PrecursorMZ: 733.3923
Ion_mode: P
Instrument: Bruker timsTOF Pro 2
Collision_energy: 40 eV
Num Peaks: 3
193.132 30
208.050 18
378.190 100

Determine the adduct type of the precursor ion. [2M+Na]+
Mass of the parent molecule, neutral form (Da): 355.2008
What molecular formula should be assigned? C19H25N5O2
Give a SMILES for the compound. O=C(Nc1ccn(-c2ccccc2)n1)N1CCN(CC2CCOC2)CC1
What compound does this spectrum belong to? 4-[(oxolan-3-yl)methyl]-N-(1-phenyl-1H-pyrazol-3-yl)piperazine-1-carboxamide
